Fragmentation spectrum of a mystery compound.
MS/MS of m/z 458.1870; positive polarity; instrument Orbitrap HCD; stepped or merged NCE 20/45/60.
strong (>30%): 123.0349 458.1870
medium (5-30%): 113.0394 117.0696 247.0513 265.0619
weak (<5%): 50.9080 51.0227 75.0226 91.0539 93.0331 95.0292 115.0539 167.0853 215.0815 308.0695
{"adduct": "[M+H]+", "neutral_mass": "457.1802", "precursor_ion": "C27H25FN3O3+", "fragments": "265.0619 C15H9N2O3+, 247.0513 C12H8FN2O3+, 117.0696 C9H9+, 91.0539 C7H7+", "diagnostic_ions": "91.0539 = benzyl/tropylium", "formula": "C27H24FN3O3", "rdbe": "17", "groups": "amide, methoxy, benzene ring, aryl fluoride", "smiles": "COc1cc(=O)n(-c2ccc(F)cc2)nc1C(=O)NCCC(c1ccccc1)c1ccccc1"}
